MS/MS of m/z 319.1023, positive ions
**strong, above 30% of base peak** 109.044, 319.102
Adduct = [M+H]+
Formula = C15H15FN4OS
Precursor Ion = C15H16FN4OS+
Smiles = [nH]1nc(SCc2ccccc2F)n2c(CCC)cc(=O)nc12
Instrument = Orbitrap ID-X
Collision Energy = NCE 20
